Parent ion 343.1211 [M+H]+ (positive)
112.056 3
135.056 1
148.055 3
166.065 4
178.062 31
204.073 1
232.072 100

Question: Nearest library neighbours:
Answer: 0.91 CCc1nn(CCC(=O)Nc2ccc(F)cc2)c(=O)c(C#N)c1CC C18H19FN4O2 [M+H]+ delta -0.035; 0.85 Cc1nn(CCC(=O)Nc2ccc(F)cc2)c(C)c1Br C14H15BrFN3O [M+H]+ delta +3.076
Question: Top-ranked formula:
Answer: C17H15FN4O3
Question: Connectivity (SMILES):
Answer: N#Cc1cn(C2CC2)c(=O)n(CCC(=O)Nc2cccc(F)c2)c1=O
Question: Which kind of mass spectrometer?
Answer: Bruker timsTOF Pro 2
Question: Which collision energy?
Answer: stepped 20/40/60 eV
Question: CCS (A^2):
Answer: 185.5
